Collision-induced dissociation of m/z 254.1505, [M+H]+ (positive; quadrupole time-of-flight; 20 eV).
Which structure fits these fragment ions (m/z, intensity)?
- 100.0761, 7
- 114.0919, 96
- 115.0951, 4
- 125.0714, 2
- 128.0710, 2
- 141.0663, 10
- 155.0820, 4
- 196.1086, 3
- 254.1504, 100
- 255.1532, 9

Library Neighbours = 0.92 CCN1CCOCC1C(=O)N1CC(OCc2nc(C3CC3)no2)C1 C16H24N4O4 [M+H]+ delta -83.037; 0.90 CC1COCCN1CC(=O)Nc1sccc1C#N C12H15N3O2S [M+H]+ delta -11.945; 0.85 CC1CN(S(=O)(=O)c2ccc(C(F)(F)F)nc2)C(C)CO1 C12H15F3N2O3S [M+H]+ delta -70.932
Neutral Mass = 253.1426
Formula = C12H19N3O3
Precursor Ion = C12H20N3O3+
Diagnostic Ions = 100.0761 = methylene-morpholinium
Rdbe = 5
Smiles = CC1COCCN1Cc1cc(=O)n(C)c(=O)n1C
Name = 1,3-dimethyl-6-{[(3R)-3-methylmorpholin-4-yl]methyl}-1,2,3,4-tetrahydropyrimidine-2,4-dione
